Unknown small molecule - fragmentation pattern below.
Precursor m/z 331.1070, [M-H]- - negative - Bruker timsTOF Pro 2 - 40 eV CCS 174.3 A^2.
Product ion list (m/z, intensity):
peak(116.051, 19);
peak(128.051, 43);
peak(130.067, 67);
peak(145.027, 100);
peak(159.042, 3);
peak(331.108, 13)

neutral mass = 332.1136
precursor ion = C18H14F3N2O-
formula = C18H15F3N2O
smiles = O=C(Cc1c[nH]c2ccccc12)NCc1cccc(C(F)(F)F)c1
